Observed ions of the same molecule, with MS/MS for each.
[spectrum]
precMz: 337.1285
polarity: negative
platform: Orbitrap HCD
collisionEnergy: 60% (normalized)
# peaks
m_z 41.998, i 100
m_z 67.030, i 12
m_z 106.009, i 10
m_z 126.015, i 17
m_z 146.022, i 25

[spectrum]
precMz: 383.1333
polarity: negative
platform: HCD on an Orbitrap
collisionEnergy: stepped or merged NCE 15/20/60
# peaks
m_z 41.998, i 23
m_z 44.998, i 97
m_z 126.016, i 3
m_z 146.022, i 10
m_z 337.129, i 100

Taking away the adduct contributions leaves 338.1358 from 337.1285 as [M-H]-; 338.1351 from 383.1333 as [M+HCOO]-.
1. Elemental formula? C16H17F3N4O
2. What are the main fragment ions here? from the [M-H]- precursor, 146.022 C6H3F3N-, 126.015 C6H2F2N-, 106.009 C6HFN-, 67.030 C3H3N2-, 41.998 CNO-
3. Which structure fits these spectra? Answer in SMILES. c1cnc(C(=O)N2CCC(Cc3ncc[nH]3)CC2)c(C(F)(F)F)c1
